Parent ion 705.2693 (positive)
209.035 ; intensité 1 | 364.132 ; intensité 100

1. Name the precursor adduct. [2M+Na]+
2. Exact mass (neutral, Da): 341.1409
3. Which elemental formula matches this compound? C15H23N3O4S
4. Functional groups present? sulfone; methoxy; urea; pyridine
5. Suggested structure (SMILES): COCC1(CNC(=O)NCc2ncccc2S(C)(=O)=O)CCC1
6. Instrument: Bruker timsTOF Pro 2
7. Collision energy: 20/40/60 eV combined
8. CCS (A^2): 257.3
